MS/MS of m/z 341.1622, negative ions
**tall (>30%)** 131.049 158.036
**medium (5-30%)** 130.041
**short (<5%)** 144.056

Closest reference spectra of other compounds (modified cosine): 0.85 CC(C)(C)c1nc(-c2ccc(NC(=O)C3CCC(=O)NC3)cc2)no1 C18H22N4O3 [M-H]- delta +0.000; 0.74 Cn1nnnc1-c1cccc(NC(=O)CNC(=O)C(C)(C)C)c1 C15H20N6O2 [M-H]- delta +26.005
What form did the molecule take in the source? [M-H]-
MolecularFormula: C18H22N4O3
Which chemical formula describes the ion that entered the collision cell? C18H21N4O3-
Peak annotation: 158.036 C8H4N3O-; 130.041 C7H4N3-
Q: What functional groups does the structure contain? amide; benzene ring
What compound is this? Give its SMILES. CC(C)(C)c1nc(-c2ccc(NC(=O)CNC(=O)C3CC3)cc2)no1
MS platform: Bruker timsTOF Pro 2
Energy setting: 60 eV
Collision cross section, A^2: 201.1
